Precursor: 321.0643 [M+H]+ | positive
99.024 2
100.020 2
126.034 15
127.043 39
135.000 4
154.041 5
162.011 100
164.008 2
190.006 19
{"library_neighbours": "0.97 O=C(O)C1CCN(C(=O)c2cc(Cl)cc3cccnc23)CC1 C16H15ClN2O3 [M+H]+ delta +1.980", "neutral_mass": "320.0564", "candidate_formulas": "C15H13ClN2O4 (+2.0 ppm), C13H18ClFN2S2 (-4.3 ppm), C9H14F2O10 (+4.8 ppm), C14H10F2N4OS (+8.4 ppm), C11H14F5O3P (-9.5 ppm); 87 CHNOPSFCl formulas within 10 ppm", "formula": "C15H13ClN2O4", "precursor_ion": "C15H14ClN2O4+", "fragments": "190.006 C10H5ClNO+, 162.011 C9H5ClN+, 127.043 C9H5N+, 126.034 C9H4N+", "name": "4-(6-chloroquinoline-8-carbonyl)morpholine-2-carboxylic acid", "smiles": "O=C(O)C1CN(C(=O)c2cc(Cl)cc3cccnc23)CCO1", "instrument": "Bruker timsTOF Pro 2", "collision_energy": "60 eV", "ccs": "165.7"}
